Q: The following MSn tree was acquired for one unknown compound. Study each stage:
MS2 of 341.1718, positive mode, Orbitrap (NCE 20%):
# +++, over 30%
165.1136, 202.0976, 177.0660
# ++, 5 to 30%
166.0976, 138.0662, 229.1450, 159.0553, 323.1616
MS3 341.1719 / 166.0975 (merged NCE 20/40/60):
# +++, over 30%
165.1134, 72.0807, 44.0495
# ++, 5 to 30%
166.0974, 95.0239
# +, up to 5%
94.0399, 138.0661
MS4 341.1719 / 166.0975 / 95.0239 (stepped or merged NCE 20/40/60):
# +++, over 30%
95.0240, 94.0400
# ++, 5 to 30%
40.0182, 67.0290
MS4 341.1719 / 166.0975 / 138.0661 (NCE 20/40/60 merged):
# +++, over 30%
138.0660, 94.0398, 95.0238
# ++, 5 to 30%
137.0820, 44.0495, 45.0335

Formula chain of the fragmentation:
C17H21N6O2+, minus C9H9N3O gives C8H12N3O+, minus C4H9N gives C4H3N2O+
C17H21N6O2+, minus C9H9N3O gives C8H12N3O+, minus C2H4 gives C6H8N3O+
ADDUCT	[M+H]+
FORMULA	C17H20N6O2
SMILES	CCN(CCNC(=O)c1ccn[nH]1)C(=O)c1cc(C)cc2cn[nH]c12
